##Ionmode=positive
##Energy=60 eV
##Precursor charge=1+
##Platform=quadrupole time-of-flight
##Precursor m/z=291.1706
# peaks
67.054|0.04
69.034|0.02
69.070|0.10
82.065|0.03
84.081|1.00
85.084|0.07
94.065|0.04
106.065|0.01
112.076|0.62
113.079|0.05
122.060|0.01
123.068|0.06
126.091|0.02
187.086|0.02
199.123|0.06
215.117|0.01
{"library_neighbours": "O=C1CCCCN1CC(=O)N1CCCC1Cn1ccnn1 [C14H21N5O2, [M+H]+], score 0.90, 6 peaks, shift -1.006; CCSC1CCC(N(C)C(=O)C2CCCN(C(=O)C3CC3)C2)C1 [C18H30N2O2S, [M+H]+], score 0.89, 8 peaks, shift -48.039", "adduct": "[M+H]+", "formula": "C16H22N2O3", "diagnostic_ions": "84.081 = tetrahydropyridinium (piperidine type)", "smiles": "c1(OC)ccc(C)cc1NC(=O)C1CCCN(C(C)=O)C1"}
